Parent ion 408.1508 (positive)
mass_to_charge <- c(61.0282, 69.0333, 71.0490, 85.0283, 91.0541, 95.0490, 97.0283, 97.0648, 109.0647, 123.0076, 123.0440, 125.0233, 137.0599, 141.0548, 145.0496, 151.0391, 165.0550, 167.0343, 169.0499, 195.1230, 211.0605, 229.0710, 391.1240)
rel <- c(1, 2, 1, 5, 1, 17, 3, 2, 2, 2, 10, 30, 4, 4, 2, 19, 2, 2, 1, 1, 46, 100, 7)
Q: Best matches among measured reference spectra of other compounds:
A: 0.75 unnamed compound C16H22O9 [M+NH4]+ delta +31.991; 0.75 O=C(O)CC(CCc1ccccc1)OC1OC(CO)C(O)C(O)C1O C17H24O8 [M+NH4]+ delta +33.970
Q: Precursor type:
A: [M+NH4]+
Q: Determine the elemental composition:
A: C16H22O11
Q: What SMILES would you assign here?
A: CC1OC(=O)CC2C(C(=O)O)=COC(OC3OC(CO)C(O)C(O)C3O)C12
Q: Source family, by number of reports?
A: Oleaceae
Q: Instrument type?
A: Orbitrap ID-X
Q: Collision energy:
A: NCE 15/20/60 merged
